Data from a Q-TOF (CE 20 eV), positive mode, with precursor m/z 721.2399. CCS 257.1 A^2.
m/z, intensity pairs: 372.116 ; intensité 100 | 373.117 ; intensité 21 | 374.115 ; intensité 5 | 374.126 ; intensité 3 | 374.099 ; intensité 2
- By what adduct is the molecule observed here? [2M+Na]+
- neutral_monoisotopic_mass: 349.1260
- Which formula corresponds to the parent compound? C17H20FN3O2S
- What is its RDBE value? 9
